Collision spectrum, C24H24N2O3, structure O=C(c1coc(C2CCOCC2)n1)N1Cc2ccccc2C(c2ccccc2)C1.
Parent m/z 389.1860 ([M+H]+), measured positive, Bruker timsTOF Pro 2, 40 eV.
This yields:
small peaks, <5% | 106.0655
mid-size peaks, 5-30% | 91.0552; 94.0657; 122.0605; 124.0763; 134.0607; 150.0553; 152.0706; 162.0555; 165.0704; 198.0768; 208.1126
big peaks, >30% | 115.0547; 178.0780; 180.0660; 193.1016
CCS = 195.1
